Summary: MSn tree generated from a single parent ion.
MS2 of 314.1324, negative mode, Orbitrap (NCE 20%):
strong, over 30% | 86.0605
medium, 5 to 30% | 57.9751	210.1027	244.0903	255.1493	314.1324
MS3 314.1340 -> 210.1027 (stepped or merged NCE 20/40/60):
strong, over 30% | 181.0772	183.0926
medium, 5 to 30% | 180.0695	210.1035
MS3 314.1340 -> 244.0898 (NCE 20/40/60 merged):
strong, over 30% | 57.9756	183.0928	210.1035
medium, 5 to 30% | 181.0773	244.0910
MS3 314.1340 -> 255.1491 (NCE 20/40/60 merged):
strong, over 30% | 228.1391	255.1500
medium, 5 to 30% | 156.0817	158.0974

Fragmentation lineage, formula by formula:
C17H20N3OS- -(C4H6O)-> C13H14N3S-
C17H20N3OS- -(CHNS)-> C16H19N2O-
Adduct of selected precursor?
[M-H]-
Write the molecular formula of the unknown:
C17H21N3OS
Enter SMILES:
C1CCCC1(C#N)c1ccc(NC(=S)NC(=O)CCC)cc1
